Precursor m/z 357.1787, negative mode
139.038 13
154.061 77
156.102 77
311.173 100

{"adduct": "[M+HCOO]-", "formula": "C14H24N4O4", "smiles": "N(C(=O)Nc1cc(C(=O)OC)nn1C)C(CO)CC(C)(C)C", "instrument": "Bruker timsTOF Pro 2", "collision_energy": "20/40/60 eV combined", "ccs": "271.1"}
